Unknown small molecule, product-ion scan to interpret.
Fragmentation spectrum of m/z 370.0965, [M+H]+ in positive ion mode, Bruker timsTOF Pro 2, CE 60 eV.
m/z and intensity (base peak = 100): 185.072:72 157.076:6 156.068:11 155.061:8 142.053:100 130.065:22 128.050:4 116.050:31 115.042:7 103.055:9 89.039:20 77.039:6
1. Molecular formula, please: C19H16ClN3O3
2. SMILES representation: COC(=O)c1ccc(NC(=O)c2cc(C)n(-c3ccccc3)n2)cc1Cl
